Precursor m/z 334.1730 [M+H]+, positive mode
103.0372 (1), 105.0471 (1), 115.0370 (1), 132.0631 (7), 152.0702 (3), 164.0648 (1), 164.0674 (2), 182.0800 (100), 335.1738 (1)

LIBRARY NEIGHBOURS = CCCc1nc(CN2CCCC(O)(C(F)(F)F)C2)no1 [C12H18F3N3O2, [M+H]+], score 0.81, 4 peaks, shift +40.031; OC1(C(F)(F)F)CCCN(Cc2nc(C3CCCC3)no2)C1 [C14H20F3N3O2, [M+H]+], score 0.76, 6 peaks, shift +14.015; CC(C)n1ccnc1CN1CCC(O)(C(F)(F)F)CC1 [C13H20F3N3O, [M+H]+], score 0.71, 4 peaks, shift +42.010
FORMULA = C15H22F3N3O2
FRAGMENTS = 182.0800 C7H11F3NO+, 132.0631 C6H8F2N+
SMILES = Cn1cc(C2OCCC2CN2CCC(O)(C(F)(F)F)CC2)cn1
INSTRUMENT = Bruker timsTOF Pro 2
COLLISION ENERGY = stepped 20/40/60 eV
CCS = 166.1
